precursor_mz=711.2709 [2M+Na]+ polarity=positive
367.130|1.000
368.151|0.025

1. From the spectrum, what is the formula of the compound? C18H21ClN4O
2. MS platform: Bruker timsTOF Pro 2
3. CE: 40 eV
4. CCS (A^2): 285.9
